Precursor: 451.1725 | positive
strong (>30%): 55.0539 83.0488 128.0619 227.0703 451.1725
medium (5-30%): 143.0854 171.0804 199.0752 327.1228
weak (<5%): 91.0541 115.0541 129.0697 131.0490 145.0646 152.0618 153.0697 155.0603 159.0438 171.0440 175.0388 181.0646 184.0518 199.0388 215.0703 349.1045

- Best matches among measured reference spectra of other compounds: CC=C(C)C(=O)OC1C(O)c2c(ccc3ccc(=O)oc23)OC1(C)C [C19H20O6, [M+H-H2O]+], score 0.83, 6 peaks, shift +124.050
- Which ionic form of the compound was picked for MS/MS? [M+Na]+
- Formulas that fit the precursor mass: C24H28O7 (-0.5 ppm), C12H26ClF5N8O (-1.3 ppm), C26H22F2N4 (+4.7 ppm); 76 CHNOPSFCl formulas within 5 ppm
- Based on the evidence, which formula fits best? C24H28O7
- Formula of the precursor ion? C24H28NaO7+
- Which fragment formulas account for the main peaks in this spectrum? 349.1045 C19H18NaO5+; 327.1228 C19H19O5+; 227.0703 C14H11O3+; 199.0752 C13H11O2+; 171.0804 C12H11O+; 115.0541 C9H7+; 83.0488 C5H7O+; 55.0539 C4H7+
- Lost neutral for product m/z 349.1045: C5H10O2
- Which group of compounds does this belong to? Coumarins and derivatives
- Biosynthetic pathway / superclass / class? Shikimates and Phenylpropanoids; Coumarins
- Any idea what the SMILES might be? CC=C(C)C(=O)OC1C(OC(=O)CC(C)C)c2c(ccc3ccc(=O)oc23)OC1(C)C
- Title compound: Praeruptorin E
- What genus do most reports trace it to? Rhinacanthus
- Instrument: Orbitrap ID-X, MSn scans merged into one pseudo-MS2
- Collision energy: merged NCE 20/40/45/60
